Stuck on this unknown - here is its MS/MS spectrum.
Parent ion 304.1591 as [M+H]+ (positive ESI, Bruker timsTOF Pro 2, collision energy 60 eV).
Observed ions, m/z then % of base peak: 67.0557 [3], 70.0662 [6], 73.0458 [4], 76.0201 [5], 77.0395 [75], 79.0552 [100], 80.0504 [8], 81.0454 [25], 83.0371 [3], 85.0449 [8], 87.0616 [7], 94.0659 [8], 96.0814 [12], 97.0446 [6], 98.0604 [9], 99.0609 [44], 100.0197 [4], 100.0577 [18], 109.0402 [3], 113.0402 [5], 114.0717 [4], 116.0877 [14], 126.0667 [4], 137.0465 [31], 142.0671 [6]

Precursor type [M+H]+; M(neutral) = 304.1591 - 1.0073 = 303.1518 Da.
Candidate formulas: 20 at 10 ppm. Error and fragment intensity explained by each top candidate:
C14H23ClFN3O +1.5 ppm, 100%
C13H23FN3O2P +2.1 ppm, 100%
C12H22FN5OS -3.6 ppm, 100%
C12H19F2N5O2 +3.8 ppm, 100%
C15H18FN5O +7.5 ppm, 100%
Fragment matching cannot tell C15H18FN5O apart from C12H19F2N5O2; the correct formula is C12H19F2N5O2 (+3.8 ppm, RDBE 5).
Can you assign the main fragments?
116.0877 C6H11FN+, loss of C6H9FN4O2
100.0577 C5H7FN+, loss of C7H13FN4O2
99.0609 C6H8F+, loss of C6H12FN5O2
98.0604 C5H8NO+, loss of C7H12F2N4O
96.0814 C6H10N+, loss of C6H10F2N4O2
87.0616 C5H8F+, loss of C7H12FN5O2
85.0449 C5H6F+, loss of C7H14FN5O2
Confirmed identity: 4,4-difluoro-N-{[5-(methoxymethyl)-4H-1,2,4-triazol-3-yl]methyl}-3-methylpiperidine-1-carboxamide, C12H19F2N5O2, COCc1nnc(CNC(=O)N2CCC(F)(F)C(C)C2)[nH]1
